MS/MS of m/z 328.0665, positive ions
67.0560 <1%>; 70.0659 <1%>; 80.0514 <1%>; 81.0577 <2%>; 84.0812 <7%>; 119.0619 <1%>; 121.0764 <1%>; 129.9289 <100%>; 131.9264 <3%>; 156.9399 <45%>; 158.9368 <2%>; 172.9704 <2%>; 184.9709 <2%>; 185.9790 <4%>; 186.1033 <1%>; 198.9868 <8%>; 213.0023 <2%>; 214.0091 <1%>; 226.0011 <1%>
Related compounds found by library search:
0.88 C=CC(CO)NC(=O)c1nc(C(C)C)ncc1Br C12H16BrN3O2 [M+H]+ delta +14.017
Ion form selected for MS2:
[M+H]+
Molecular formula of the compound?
C13H18BrN3O2
Compound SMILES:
CC(C)c1ncc(Br)c(C(=O)NC2(CCO)CC2)n1
Proper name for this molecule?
5-bromo-N-[1-(2-hydroxyethyl)cyclopropyl]-2-(propan-2-yl)pyrimidine-4-carboxamide
MS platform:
Bruker timsTOF Pro 2
Energy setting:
60 eV
CCS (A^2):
167.4
